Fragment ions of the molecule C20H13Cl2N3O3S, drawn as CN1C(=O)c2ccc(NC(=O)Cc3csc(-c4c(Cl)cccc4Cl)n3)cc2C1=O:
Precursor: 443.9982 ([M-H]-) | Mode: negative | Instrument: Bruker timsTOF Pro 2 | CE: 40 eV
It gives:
Minor [≤ 5 %]: [167.967,201.029 [C10H5N2O3-],443.997 [C20H12Cl2N3O3S-]]
Intermediate [5–30 %]: [160.027,202.037]
Dominant [> 30 %]: [175.052 [C9H7N2O2-]]
